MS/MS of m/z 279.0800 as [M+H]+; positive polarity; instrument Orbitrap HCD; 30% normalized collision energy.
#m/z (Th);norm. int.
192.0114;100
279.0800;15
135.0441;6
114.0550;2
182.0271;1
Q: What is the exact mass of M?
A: 278.0725
Q: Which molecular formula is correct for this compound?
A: C13H14N2O3S
Q: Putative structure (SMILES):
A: CC1(O)CN(C(=O)c2ccc3c(c2)NC(=O)CS3)C1
